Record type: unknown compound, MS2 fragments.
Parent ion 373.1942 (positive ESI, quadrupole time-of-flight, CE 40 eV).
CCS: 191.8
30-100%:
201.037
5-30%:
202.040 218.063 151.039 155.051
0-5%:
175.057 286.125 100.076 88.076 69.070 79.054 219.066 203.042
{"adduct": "[M+H]+", "formula": "C18H26F2N2O4", "groups": "amide, methoxy, tertiary amine, benzene ring, morpholine", "smiles": "COc1cc(C(=O)NCC(C(C)C)N2CCOCC2)ccc1OC(F)F"}
